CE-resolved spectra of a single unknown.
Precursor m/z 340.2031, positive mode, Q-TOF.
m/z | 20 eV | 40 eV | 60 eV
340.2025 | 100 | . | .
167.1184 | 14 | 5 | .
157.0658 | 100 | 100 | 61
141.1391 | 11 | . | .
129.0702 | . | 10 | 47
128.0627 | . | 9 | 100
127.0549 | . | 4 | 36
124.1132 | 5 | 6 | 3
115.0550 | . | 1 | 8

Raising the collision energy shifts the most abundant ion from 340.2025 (C20H26N3O2+) to 128.0627 (C10H8+).
Q: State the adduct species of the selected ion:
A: [M+H]+
Q: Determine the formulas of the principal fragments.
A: 167.1184 C9H15N2O+; 157.0658 C11H9O+; 141.1391 C8H17N2+; 129.0702 C10H9+; 128.0627 C10H8+; 127.0549 C10H7+
Q: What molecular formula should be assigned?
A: C20H25N3O2
Q: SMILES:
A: N1(C2CC2)CCC(NC(=O)NC(c2ccccc2)c2ccco2)CC1
